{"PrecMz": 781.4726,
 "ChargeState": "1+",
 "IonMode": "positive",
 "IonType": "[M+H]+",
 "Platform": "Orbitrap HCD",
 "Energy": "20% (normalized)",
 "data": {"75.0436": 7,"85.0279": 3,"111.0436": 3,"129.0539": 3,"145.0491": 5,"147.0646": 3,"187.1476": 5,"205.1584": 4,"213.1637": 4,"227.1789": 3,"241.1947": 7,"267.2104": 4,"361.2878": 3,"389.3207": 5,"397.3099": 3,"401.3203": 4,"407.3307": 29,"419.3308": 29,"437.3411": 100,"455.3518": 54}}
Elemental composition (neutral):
C42H68O13
What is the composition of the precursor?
C42H69O13+
Assigned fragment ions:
455.3518 C30H47O3+, 437.3411 C30H45O2+, 419.3308 C30H43O+, 407.3307 C29H43O+, 389.3207 C29H41+, 241.1947 C18H25+, 145.0491 C6H9O4+, 75.0436 C3H7O2+
Biosynthetic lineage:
Terpenoids; Triterpenoids; Oleanane triterpenoids
Functional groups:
alcohol; glycoside
Write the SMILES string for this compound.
CC1OC(OC2CCC3(C)C(CCC4(C)C3C=CC3=C5CC(C)(C)CCC5(CO)C(O)CC34C)C2(C)CO)C(O)C(OC2OC(CO)C(O)C(O)C2O)C1O
Can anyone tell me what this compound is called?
saikosaponin B
